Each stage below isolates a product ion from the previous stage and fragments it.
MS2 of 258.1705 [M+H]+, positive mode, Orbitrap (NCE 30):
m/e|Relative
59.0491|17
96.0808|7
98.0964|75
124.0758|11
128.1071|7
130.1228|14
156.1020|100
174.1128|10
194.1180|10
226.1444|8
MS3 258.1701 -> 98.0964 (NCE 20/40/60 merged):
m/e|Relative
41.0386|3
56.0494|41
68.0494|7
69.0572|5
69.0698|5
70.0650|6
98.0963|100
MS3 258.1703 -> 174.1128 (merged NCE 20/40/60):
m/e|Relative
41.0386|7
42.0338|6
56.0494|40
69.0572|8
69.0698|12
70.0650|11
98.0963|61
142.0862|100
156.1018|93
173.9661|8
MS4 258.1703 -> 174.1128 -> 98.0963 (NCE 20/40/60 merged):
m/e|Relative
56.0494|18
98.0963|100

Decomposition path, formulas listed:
C13H24NO4+ -(C7H12O4)-> C6H12N+
C13H24NO4+ -(C5H8O)-> C8H16NO3+ -(C2H4O3)-> C6H12N+
FORMULA	C13H23NO4
SMILES	CCC(C(=O)OC)C(=O)N1CCC(C)C(OC)C1
